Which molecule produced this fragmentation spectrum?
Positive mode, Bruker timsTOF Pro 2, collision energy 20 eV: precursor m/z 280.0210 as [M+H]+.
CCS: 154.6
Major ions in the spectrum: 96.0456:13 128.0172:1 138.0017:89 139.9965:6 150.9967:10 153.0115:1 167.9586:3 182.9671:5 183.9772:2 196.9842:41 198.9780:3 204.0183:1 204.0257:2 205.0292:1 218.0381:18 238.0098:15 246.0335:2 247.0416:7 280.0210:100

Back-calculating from [M+H]+, 280.0210 - 1.0073 yields a neutral mass of 279.0137 Da.
47 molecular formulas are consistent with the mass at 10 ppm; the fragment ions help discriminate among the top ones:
C11H9N3O2S2 +0.4 ppm, 99%
C8H10FN3O3S2 -3.7 ppm, 100%
C9H14NO3PS2 -5.5 ppm, 100%
Tie-break: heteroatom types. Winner C11H9N3O2S2 (+0.4 ppm, RDBE 9); runner-up C8H10FN3O3S2 needs more element kinds.
Peak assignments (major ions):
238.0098 C9H8N3OS2+, loss of C2H2O
196.9842 C7H5N2OS2+, loss of C4H5NO
182.9671 C6H3N2OS2+, loss of C5H7NO
150.9967 C6H3N2OS+, loss of C5H7NOS
96.0456 C5H6NO+, loss of C6H4N2OS2
Explained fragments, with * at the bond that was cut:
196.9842 *CSc1nc2sccc2c(=O)[nH]1
182.9671 *Sc1nc2sccc2c(=O)[nH]1
150.9967 *c1nc2sccc2c(=O)[nH]1
96.0456 *Cc1cc(C)on1
Result: 2-{[(5-methyl-1,2-oxazol-3-yl)methyl]sulfanyl}-3H,4H-thieno[2,3-d]pyrimidin-4-one | C11H9N3O2S2 | Cc1cc(CSc2nc3sccc3c(=O)[nH]2)no1
